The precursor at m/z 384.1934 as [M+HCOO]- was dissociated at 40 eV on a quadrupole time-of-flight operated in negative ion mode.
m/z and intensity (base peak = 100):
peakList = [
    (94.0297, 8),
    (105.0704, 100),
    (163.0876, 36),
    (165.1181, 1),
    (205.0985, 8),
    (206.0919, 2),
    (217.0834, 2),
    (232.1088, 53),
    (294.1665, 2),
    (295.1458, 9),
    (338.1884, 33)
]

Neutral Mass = 339.1947
Formula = C20H25N3O2
Fragments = 232.1088 C12H14N3O2-; 163.0876 C9H11N2O-; 105.0704 C8H9-
Smiles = Cc1ccccc1CC(C)NC(=O)c1cncc(N2CCOCC2)c1
